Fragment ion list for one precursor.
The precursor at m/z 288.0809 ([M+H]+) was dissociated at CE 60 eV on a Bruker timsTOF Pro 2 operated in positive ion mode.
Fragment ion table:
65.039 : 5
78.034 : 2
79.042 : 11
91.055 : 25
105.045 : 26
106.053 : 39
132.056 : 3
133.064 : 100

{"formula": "C14H13N3O2S", "smiles": "Cc1ccc(S(=O)(=O)Nc2nc3ccccc3[nH]2)cc1"}
